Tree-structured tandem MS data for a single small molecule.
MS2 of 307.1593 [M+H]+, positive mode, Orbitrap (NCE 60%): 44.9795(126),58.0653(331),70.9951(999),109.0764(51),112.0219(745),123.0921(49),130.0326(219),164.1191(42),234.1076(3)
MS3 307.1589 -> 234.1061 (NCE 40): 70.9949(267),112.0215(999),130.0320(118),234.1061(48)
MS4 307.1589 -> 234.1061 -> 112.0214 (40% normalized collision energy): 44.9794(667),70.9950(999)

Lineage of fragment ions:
C15H23N4OS+ -(C3H7NO)-> C12H16N3S+ -(C7H10N2)-> C5H6NS+
formula	C15H22N4OS
smiles	Cc1nc(Cn2nc(C)c(C3COCCN3C)c2C)cs1
